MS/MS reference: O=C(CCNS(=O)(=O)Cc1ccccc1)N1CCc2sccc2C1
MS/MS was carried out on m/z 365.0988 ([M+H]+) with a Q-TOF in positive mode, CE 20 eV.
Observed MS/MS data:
- +++, > 30 %: 91.0548 [C7H7+]; 120.0813; 182.0641 [C9H12NOS+]; 301.1374
- ++, 5–30 %: 140.0536 [C7H10NS+]; 194.0638 [C10H12NOS+]; 230.1004; 257.0420 [C10H13N2O2S2+]; 365.0988 [C17H21N2O3S2+]
- +, ≤ 5 %: 138.0380 [C7H8NS+]; 209.0754 [C10H13N2OS+]; 213.0738
CCS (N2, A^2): 183.4
